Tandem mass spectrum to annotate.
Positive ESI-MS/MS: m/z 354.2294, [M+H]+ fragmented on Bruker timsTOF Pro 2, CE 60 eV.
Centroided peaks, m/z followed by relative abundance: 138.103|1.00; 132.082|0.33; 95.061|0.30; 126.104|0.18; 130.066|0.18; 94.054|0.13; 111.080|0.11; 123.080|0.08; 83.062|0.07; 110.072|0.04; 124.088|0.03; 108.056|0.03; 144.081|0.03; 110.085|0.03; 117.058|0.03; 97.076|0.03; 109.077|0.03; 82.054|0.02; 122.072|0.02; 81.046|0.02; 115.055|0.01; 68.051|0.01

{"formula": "C20H27N5O", "groups": "amide; tertiary amine; aniline nitrogen; benzene ring; imidazole", "smiles": "CN(C)c1ncc(CN2Cc3ccccc3CC2C(=O)NC2CC2)n1C"}
